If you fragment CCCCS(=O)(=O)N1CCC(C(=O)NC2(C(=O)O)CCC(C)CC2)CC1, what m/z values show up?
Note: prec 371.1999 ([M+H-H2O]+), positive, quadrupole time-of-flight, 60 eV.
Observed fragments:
67.055 ... 6; 82.066 ... 10; 84.081 ... 33;
93.071 ... 2; 94.065 ... 2; 95.086 ... 59;
112.113 ... 100; 150.058 ... 3
